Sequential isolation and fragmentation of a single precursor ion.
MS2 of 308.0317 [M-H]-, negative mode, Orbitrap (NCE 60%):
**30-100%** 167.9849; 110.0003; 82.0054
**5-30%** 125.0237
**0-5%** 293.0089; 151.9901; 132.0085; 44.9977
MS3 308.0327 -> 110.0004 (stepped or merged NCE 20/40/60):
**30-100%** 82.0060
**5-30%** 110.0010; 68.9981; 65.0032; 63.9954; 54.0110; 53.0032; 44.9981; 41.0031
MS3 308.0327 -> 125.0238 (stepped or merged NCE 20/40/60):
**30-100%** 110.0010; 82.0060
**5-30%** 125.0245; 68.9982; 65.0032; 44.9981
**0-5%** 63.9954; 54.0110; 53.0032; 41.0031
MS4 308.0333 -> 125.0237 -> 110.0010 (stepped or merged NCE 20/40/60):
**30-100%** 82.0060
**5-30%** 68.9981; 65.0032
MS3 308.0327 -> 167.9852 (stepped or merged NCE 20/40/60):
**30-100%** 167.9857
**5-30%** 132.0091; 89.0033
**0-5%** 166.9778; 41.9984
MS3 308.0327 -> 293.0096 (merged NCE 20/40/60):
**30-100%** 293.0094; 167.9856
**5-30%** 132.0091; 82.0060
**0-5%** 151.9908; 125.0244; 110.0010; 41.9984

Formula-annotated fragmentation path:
C14H11ClNO5- -(C9H9ClNO2)-> C5H2O3-
C14H11ClNO5- -(C8H6ClNO2)-> C6H5O3- -(CH3)-> C5H2O3-
C14H11ClNO5- -(C7H8O3)-> C7H3ClNO2-
C14H11ClNO5- -(CH3)-> C13H8ClNO5-
{"formula": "C14H12ClNO5", "smiles": "COc1ccc(NC(=O)c2cc(=O)c(OC)co2)cc1Cl"}
